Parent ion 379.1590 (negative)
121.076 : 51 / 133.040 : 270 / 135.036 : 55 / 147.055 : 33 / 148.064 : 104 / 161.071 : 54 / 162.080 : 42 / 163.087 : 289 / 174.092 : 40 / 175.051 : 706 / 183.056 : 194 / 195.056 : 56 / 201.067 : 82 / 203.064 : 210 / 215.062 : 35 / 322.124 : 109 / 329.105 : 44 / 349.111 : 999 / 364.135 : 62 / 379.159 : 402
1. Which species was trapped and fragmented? [M-H]-
2. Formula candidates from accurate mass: C13H25F5N4OS (-1.7 ppm), C22H25N2O2P (+2.4 ppm), C21H21FN4O2 (+3.7 ppm), C11H27F2N4O6P (+7.0 ppm), C18H27F3O3S (+7.8 ppm); 88 CHNOPSFCl formulas within 10 ppm
3. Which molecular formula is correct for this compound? C21H21FN4O2
4. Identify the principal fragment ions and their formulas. 349.111 C19H14FN4O2-; 203.064 C11H8FN2O-; 183.056 C11H7N2O-; 175.051 C9H7N2O2-; 163.087 C9H11N2O-
5. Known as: 1-(4-cyano-2-fluorophenyl)-N-(4-acetamidophenyl)-N-methylpyrrolidine-3-carboxamide
6. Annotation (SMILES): CC(=O)Nc1ccc(N(C)C(=O)C2CCN(c3ccc(C#N)cc3F)C2)cc1
7. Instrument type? Bruker timsTOF Pro 2
8. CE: 40 eV
9. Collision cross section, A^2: 197.5
